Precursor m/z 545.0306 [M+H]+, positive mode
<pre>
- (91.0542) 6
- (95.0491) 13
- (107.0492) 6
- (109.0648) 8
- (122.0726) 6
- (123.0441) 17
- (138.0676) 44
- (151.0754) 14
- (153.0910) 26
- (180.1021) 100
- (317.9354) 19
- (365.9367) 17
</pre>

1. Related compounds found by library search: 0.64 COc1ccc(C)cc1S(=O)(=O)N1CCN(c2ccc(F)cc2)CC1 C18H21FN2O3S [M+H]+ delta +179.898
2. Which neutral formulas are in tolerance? C23H17Cl2F3N2O4S (-0.9 ppm), C19H20F3O9PS2 (-1.0 ppm), C28H10ClN6O3P (-1.3 ppm), C20H8F3N8O6P (-4.3 ppm); 391 CHNOPSFCl formulas within 5 ppm
3. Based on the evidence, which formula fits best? C23H17Cl2F3N2O4S
4. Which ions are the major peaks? 365.9367 C13H5Cl2F3NO2S+, 317.9354 C12H4Cl2F2NOS+, 180.1021 C10H14NO2+, 153.0910 C9H13O2+, 123.0441 C7H7O2+
5. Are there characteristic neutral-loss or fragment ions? 107.0492 = hydroxybenzyl; 91.0542 = benzyl/tropylium
6. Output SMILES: COc1cc2c(cc1OC)CN(C(=O)c1c(Sc3c(Cl)cccc3Cl)cc(C(F)(F)F)[nH]c1=O)C2
7. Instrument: Orbitrap ID-X, MSn scans merged into one pseudo-MS2
8. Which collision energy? merged NCE 20/30/40/60
